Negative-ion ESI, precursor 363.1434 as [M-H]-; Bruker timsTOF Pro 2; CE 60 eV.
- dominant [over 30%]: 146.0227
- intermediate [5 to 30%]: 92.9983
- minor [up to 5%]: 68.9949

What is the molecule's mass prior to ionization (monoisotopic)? 364.1511. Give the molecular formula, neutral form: C18H19F3N4O. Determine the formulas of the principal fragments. 146.0227 C6H3F3N-. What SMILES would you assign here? O=C(NC1CCN(Cc2ccncc2)CC1)c1cccnc1C(F)(F)F.
